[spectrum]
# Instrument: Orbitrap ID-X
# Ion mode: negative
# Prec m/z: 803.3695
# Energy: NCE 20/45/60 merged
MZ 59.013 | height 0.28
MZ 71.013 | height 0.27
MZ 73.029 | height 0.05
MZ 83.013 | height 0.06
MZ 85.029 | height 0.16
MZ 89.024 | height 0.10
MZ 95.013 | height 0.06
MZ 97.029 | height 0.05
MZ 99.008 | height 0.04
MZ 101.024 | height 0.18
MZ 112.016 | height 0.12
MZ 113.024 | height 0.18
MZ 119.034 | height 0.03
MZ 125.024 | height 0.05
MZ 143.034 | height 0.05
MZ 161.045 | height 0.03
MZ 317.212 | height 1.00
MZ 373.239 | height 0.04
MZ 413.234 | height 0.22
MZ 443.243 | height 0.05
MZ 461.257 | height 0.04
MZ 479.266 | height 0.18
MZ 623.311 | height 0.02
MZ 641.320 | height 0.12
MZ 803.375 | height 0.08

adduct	[M-H]-
formula	C38H60O18
diagnostic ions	113.024 = hexuronic-acid or hexose ring fragment; 59.013 = acetate or sugar cross-ring ion
class	Prenol lipids
name	Rebaudioside B
smiles	C=C1CC23CCC4C(C)(C(=O)O)CCCC4(C)C2CCC1(OC1OC(CO)C(O)C(OC2OC(CO)C(O)C(O)C2O)C1OC1OC(CO)C(O)C(O)C1O)C3
